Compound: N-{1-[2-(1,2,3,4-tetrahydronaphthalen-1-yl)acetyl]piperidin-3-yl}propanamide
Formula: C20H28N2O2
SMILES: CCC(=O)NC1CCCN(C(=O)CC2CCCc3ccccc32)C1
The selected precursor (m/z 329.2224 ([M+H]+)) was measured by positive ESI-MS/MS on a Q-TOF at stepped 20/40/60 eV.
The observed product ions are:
    84.0814   0.50
    91.0549   0.19
    101.1079   0.02
    115.0550   0.02
    116.0629   0.04
    129.0709   0.04
    131.0866   0.82
    140.1078   0.07
    157.1344   1.00
    256.1704   0.05
    273.1966   0.16
    329.2229   0.59
